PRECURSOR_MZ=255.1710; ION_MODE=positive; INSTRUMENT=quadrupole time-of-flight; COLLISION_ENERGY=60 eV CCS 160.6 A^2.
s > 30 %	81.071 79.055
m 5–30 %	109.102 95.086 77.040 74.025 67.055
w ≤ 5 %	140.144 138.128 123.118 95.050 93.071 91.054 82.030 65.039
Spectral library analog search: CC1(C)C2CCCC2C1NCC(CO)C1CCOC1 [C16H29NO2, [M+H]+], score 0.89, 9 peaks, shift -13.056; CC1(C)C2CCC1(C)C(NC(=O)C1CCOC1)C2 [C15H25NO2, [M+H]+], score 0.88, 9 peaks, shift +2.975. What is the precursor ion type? [M+H]+. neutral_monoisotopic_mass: 254.1630. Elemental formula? C13H22N2O3. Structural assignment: CC1CC2(CCCC2)CN1C(=O)CC(N)C(=O)O.
